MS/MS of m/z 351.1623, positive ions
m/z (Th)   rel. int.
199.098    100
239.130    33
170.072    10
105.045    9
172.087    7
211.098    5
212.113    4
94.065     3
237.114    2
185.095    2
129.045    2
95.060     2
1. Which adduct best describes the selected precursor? [M+H]+
2. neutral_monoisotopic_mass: 350.1543
3. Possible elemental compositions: C14H27ClN4O2S (+2.0 ppm), C20H19FN4O (+2.1 ppm), C12H23F5N4S (-3.8 ppm); 63 CHNOPSFCl formulas within 10 ppm
4. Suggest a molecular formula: C20H19FN4O
5. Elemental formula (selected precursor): C20H20FN4O+
6. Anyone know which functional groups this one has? benzene ring; pyridine; pyrrolidine; pyrimidine; aryl fluoride
7. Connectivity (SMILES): C1(Oc2cccc(F)c2)CCN(c2cc(C)nc(-c3cccnc3)n2)C1
8. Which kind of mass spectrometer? Bruker timsTOF Pro 2
9. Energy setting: 60 eV
10. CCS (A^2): 189.3
